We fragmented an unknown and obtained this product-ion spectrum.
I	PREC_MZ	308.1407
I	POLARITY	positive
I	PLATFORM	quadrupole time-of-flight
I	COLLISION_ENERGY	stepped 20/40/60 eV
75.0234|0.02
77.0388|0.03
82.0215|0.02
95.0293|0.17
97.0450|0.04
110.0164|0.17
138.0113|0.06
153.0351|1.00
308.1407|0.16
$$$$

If [M+H]+ is correct, the neutral compound is 308.1407 - 1.0073 = 307.1334 Da.
Elemental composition C15H18FN3O3 (+0.7 ppm, RDBE 8), picked from 31 formulas within 10 ppm.
Taking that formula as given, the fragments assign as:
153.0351 C8H6FO2+, loss of C7H13N3O
97.0450 C6H6F+, loss of C9H13N3O3
95.0293 C6H4F+, loss of C9H15N3O3
Substructures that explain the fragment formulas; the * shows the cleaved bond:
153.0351 *C(=O)c1cc(F)ccc1OC
97.0450 *c1ccc(F)cc1*
95.0293 *c1ccc(F)cc1*
Solution: (3aR,7aS)-5-(5-fluoro-2-methoxybenzoyl)-1-methyl-octahydro-1H-imidazo[4,5-c]pyridin-2-one (C15H18FN3O3), SMILES CN1C(=O)NC2CN(C(=O)c3cc(F)ccc3OC)CCC21.
Any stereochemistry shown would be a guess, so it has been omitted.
